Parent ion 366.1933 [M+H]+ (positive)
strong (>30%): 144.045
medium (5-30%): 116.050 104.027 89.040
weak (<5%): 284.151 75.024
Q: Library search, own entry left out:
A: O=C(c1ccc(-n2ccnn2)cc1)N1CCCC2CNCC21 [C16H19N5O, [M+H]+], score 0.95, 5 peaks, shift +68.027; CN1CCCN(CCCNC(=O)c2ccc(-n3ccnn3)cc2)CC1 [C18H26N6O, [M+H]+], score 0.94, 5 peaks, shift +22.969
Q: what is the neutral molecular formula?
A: C20H23N5O2
Q: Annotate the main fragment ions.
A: 284.151 C15H18N5O+; 144.045 C9H6NO+; 116.050 C8H6N+; 89.040 C7H5+
Q: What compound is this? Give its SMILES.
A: O=C(c1ccc(-n2ccnn2)cc1)N1CC2CN(C(=O)C3CCC3)CC2C1
Q: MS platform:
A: Bruker timsTOF Pro 2
Q: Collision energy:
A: 40 eV
Q: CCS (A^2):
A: 190.6
